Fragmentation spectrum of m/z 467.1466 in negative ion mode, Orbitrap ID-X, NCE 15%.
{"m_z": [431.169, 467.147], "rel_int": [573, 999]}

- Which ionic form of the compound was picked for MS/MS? [M+Cl]-
- Possible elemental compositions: C22H23F3N4O2 (-0.3 ppm), C17H26F6N4S (-2.4 ppm), C22H29ClN4OS (+4.9 ppm); 86 CHNOPSFCl formulas within 5 ppm
- Neutral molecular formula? C22H23F3N4O2
- Determine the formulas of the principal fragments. 431.169 C22H22F3N4O2-
- Resolved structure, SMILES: Cc1cc(-c2nnc(C3CCC3)o2)c(C)n1CC(=O)NCc1ccccc1C(F)(F)F
